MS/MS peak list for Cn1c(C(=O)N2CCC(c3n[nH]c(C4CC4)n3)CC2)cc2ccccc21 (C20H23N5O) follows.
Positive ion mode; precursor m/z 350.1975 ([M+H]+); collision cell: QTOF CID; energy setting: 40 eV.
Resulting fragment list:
strong (>30%): 158.0609 [C10H8NO+]
medium (5-30%): 89.0387 130.0659 [C9H8N+] 176.1190 [C10H14N3+] 219.1248 [C11H15N4O+]
Ion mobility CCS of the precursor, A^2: 186.1
